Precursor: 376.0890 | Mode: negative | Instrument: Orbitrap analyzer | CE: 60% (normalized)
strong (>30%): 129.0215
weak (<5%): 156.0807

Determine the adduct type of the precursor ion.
[M-H]-
Mass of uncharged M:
377.0965
Candidate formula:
C18H20ClN3O2S
Deduce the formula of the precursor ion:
C18H19ClN3O2S-
Predicted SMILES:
Cc1ccc2cc(S(=O)(=O)NCCn3nc(C)c(Cl)c3C)ccc2c1
